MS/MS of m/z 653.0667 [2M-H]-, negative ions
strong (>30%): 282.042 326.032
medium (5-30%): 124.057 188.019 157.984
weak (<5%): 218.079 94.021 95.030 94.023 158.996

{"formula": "C14H11F2NO4S", "fragments": "157.984 C6H3FO2S-, 124.057 C7H7FN-", "smiles": "CN(c1ccc(F)cc1)S(=O)(=O)c1ccc(F)c(C(=O)O)c1", "name": "2-fluoro-5-[(4-fluorophenyl)(methyl)sulfamoyl]benzoic acid", "instrument": "Bruker timsTOF Pro 2", "collision_energy": "stepped 20/40/60 eV", "ccs": "227.3"}
